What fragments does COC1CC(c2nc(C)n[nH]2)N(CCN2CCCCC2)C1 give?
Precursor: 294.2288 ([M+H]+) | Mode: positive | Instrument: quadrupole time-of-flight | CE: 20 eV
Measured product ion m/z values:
112.1128/100;209.1401/28;211.1810/9;294.2293/70
